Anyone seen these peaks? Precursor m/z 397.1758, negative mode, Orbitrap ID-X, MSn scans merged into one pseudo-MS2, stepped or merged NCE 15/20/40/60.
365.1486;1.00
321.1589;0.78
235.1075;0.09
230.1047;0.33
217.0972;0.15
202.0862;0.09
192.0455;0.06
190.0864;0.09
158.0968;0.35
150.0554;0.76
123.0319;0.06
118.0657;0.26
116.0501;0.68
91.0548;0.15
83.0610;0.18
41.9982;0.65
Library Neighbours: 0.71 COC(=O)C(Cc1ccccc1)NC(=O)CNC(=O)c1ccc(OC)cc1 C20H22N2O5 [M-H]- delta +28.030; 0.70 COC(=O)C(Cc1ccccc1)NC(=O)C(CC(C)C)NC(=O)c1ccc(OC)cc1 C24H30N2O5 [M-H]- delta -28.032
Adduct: [M-H]-
Neutral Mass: 398.1842
Candidate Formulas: C22H26N2O5 (-2.8 ppm), C13H28FN6O5P (-3.0 ppm), C10H23F5N8O3 (+4.4 ppm); 51 CHNOPSFCl formulas within 5 ppm
Formula: C22H26N2O5
Precursor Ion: C22H25N2O5-
Diagnostic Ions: 41.9982 = cyanate
Smiles: COC(=O)C(Cc1ccccc1)NC(=O)CCCNC(=O)c1cccc(OC)c1
